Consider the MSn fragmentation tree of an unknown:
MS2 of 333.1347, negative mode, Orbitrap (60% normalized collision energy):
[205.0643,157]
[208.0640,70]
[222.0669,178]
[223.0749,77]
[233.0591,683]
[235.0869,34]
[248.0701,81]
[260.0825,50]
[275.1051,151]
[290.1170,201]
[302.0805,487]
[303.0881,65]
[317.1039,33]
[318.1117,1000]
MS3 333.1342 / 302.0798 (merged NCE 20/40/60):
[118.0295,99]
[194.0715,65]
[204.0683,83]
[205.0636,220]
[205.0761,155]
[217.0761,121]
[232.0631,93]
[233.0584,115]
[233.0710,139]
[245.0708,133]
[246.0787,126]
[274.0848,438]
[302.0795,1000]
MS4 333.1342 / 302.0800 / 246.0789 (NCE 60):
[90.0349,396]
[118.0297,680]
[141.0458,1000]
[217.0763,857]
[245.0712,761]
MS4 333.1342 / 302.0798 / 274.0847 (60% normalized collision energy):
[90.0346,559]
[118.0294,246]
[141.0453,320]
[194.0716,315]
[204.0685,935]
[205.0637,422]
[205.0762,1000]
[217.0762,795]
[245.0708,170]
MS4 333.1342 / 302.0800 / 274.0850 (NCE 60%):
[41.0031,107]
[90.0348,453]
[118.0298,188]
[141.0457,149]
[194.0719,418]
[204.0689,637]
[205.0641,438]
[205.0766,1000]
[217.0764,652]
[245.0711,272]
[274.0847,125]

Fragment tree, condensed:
C19H17N4O2-, minus C2H7 gives C17H10N4O2-, minus CN2O gives C16H10N2O-
C19H17N4O2-, minus C2H7 gives C17H10N4O2-, minus CO gives C16H10N4O-
C19H17N4O2-, minus C2H7 gives C17H10N4O2-, minus CO gives C16H10N4O-
{"adduct": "[M-H]-", "formula": "C19H18N4O2", "class": "Organoheterocyclic compounds > Benzimidazoles > Phenylbenzimidazoles", "smiles": "COc1ccc(-c2nc3ccc(C4=NNC(=O)CC4C)cc3[nH]2)cc1", "name": "pimobendan"}
